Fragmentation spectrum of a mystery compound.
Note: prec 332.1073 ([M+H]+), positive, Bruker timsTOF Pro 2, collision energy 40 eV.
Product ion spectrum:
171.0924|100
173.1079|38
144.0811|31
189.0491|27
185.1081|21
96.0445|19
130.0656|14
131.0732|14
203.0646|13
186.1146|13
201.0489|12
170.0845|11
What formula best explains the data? C16H17N3O3S. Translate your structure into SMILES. Cc1cc(CS(=O)(=O)c2nccn2-c2cccc(C)c2C)no1. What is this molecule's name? 3-({[1-(2,3-dimethylphenyl)-1H-imidazol-2-yl]sulfonyl}methyl)-5-methyl-1,2-oxazole.
